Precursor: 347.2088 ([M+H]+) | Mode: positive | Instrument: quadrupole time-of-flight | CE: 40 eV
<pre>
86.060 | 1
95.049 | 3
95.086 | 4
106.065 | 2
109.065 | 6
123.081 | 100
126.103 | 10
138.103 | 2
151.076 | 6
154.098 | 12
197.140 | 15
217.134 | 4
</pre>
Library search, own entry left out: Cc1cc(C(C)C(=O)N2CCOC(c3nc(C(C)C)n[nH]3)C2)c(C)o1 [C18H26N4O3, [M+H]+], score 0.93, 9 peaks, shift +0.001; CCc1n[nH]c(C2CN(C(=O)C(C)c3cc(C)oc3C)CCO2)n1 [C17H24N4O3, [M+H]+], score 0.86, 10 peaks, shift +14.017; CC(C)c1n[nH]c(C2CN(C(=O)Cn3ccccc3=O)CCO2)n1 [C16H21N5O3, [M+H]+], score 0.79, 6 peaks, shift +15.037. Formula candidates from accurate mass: C18H26N4O3 (+3.0 ppm), C18H34O2S2 (+4.3 ppm), C14H30F3N2O2P (+5.3 ppm), C18H29ClF2N2 (+8.1 ppm), C15H28ClFN6 (-9.5 ppm); 26 CHNOPSFCl formulas within 10 ppm. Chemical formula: C18H26N4O3. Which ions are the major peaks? 197.140 C9H17N4O+, 154.098 C7H12N3O+, 123.081 C8H11O+. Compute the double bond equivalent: 8. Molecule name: 2-(2,5-dimethylfuran-3-yl)-1-[2-(3-propyl-1H-1,2,4-triazol-5-yl)morpholin-4-yl]propan-1-one. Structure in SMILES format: CCCc1n[nH]c(C2CN(C(=O)C(C)c3cc(C)oc3C)CCO2)n1.
